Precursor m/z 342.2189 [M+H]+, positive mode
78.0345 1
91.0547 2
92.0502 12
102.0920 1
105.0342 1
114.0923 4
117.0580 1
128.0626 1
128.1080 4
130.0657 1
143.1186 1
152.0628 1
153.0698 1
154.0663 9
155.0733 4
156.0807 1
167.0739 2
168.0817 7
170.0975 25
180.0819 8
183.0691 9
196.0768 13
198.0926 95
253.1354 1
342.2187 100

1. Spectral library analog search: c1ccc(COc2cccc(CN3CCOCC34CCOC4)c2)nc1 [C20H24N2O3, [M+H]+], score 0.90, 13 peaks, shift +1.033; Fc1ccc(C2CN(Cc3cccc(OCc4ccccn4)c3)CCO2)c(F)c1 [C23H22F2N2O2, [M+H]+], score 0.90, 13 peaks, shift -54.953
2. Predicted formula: C20H27N3O2
3. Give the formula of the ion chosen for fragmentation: C20H28N3O2+
4. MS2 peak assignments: 198.0926 C13H12NO+, 196.0768 C13H10NO+, 183.0691 C12H9NO+, 170.0975 C12H12N+, 92.0502 C6H6N+
5. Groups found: secondary amine; tertiary amine; benzene ring; pyridine; morpholine
6. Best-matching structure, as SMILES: CCN1CCOC(CNCc2cccc(OCc3ccccn3)c2)C1
7. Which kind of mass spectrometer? Bruker timsTOF Pro 2
8. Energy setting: 20/40/60 eV combined
9. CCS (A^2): 175.2
